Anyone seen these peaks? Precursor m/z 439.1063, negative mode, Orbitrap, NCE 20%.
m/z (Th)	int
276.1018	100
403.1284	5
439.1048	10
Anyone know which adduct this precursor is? [M-H]-
Formula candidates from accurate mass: C23H21ClN2O5 (-0.7 ppm), C17H21F4N2O5P (+2.6 ppm), C15H23F6N2O2PS (+3.1 ppm); 150 CHNOPSFCl formulas within 5 ppm
Which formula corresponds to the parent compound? C23H21ClN2O5
Which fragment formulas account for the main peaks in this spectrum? 403.1284 C23H19N2O5-
Class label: Alkaloids and derivatives > Harmala alkaloids
Inferred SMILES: COC(=O)c1ccc(C2c3[nH]c4ccccc4c3CC(C(=O)OC)N2C(=O)CCl)cc1
Name: RSL3
